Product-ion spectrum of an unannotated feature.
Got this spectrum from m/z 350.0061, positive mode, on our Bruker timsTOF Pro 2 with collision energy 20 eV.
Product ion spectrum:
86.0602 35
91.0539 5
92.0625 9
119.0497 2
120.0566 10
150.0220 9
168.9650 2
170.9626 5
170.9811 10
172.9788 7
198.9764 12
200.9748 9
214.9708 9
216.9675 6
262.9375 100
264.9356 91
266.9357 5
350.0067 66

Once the [M+H]+ adduct is accounted for, M = 350.0061 - 1.0073 = 348.9988 Da.
Allowing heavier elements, C12H16BrNO4S fits at +1.4 ppm (RDBE 5).
Going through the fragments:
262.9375 C8H8BrO3S+, loss of morpholine (C4H9NO)
198.9764 C8H8BrO+, loss of C4H9NO3S
170.9811 C7H8Br+, loss of C5H9NO4S
120.0566 C8H8O+, loss of C4H9BrNO3S
86.0602 C4H8NO+, loss of C8H9BrO3S
Fragmentation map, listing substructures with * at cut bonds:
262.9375 *S(=O)(=O)c1cc(Br)c(C)cc1OC
198.9764 *c1cc(Br)c(C)cc1OC
170.9811 *c1cc(C)c(Br)cc1*
120.0566 *c1cc(*)c(OC)cc1C
What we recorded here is 4-(5-bromo-2-methoxy-4-methylbenzenesulfonyl)morpholine, with formula C12H16BrNO4S and SMILES COc1cc(C)c(Br)cc1S(=O)(=O)N1CCOCC1.
